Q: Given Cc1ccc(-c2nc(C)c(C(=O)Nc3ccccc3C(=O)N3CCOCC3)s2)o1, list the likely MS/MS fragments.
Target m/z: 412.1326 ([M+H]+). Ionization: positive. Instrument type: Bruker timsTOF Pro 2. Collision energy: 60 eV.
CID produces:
[70.995, 7] [90.034, 24][C6H4N+] [108.045, 5] [125.006, 7] [137.006, 34] [146.024, 100][C8H4NO2+] [164.017, 7][C8H6NOS+] [178.033, 34][C9H8NOS+] [185.048, 5][C11H7NO2+] [186.055, 6][C11H8NO2+] [206.027, 44][C10H8NO2S+] [250.074, 6] [282.047, 7] [283.054, 16][C15H11N2O2S+] [297.070, 6][C16H13N2O2S+] [325.065, 14][C17H13N2O3S+]
CCS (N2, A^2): 203.8
